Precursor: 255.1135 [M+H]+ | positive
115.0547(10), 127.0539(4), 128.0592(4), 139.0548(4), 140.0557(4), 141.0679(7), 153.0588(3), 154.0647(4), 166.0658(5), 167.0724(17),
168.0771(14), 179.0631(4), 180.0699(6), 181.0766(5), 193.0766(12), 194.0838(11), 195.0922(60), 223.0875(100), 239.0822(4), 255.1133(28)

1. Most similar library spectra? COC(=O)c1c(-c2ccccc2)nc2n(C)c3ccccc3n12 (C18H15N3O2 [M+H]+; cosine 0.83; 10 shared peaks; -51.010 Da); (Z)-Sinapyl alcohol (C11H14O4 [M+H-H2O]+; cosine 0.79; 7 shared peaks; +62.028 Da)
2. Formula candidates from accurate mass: C15H14N2O2 (+2.7 ppm), C7H19ClN6S (-7.2 ppm), C8H11FN8O (+8.8 ppm); 18 CHNOPSFCl formulas within 10 ppm
3. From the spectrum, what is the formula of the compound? C15H14N2O2
4. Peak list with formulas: 223.0875 C14H11N2O+, 195.0922 C13H11N2+, 193.0766 C13H9N2+
5. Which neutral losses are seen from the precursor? CH4O (methanol) to 223.0875
6. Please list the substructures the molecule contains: ester; methoxy; benzene ring
7. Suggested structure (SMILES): n1ccnc(C(C)=Cc2ccc(C(=O)OC)cc2)c1
8. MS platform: Bruker timsTOF Pro 2
9. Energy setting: 20/40/60 eV combined
10. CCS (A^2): 171.4
